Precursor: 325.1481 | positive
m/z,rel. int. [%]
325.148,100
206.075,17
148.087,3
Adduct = [M+H]+
Formula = C18H20N4S
Precursor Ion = C18H21N4S+
Fragments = 206.075 C10H12N3S+
Smiles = Cc1sc2ncnc(N3CCN(c4ccccc4)CC3)c2c1C
Instrument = Orbitrap ID-X
Collision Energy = 20% (normalized)
